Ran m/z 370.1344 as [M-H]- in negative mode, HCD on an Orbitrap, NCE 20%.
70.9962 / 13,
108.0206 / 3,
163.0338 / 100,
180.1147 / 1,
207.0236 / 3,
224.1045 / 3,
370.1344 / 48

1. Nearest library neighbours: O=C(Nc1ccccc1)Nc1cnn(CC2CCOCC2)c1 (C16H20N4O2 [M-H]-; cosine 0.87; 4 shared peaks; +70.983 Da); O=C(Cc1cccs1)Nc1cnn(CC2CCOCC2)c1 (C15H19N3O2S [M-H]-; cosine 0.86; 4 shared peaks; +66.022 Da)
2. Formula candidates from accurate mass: C18H21N5O2S (+0.2 ppm), C10H23ClFN9OS (-0.6 ppm), C19H22N3O3P (+4.8 ppm); 38 CHNOPSFCl formulas within 5 ppm
3. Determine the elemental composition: C18H21N5O2S
4. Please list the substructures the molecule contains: amide; pyrazole; thiazole
5. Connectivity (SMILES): Cc1nc(-n2cccc2)sc1C(=O)Nc1cnn(CC2CCCCO2)c1
